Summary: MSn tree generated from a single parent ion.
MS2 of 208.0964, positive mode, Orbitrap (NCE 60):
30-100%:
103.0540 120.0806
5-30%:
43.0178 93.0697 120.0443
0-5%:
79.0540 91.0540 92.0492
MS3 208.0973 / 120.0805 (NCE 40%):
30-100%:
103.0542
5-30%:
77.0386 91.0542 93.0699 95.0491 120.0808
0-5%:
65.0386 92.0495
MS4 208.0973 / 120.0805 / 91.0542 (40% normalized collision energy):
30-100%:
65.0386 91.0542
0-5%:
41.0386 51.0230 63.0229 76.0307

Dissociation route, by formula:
C11H14NO3+, minus C3H4O3 gives C8H10N+, minus CH3N gives C7H7+
Ionization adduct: [M+H]+. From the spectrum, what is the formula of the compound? C11H13NO3. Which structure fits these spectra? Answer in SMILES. CC(=O)NC(Cc1ccccc1)C(=O)O. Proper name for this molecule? N-Acetyl-L-phenylalanine. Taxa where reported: Caenorhabditis elegans.
